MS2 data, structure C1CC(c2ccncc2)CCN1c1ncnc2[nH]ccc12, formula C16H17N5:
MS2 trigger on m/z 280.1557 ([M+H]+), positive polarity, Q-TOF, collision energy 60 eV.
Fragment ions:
(80.050 16)
(91.054 15)
(93.045 23)
(93.058 12)
(107.048 24)
(117.057 28)
(118.041 100)
(118.066 15)
(120.081 18)
(130.066 28)
(134.059 12)
(147.067 44)
